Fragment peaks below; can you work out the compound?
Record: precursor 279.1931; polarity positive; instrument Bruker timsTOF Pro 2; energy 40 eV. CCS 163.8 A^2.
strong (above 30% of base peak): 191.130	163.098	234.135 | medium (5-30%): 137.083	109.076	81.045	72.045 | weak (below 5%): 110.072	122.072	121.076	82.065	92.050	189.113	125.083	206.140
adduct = [M+H]+
neutral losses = C2H7N (dimethylamine or ethylamine) to 234.135
formula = C13H22N6O
groups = urea, piperidine
smiles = Cc1nnc(N2CCCC(NC(=O)N(C)C)C2)nc1C
